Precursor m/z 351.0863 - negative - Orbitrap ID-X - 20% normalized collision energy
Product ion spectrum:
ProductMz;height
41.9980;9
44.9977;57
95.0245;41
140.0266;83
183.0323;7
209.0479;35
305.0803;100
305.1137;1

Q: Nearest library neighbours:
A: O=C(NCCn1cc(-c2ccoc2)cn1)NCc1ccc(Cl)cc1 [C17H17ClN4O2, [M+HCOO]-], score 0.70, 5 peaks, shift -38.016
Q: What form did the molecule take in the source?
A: [M+HCOO]-
Q: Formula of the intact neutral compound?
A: C14H15ClN4O2
Q: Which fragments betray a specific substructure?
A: 41.9980 = cyanate
Q: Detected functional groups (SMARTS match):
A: urea; benzene ring; aryl chloride
Q: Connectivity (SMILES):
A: Cc1c(Cl)cccc1NC(=O)NCCn1ncccc1=O
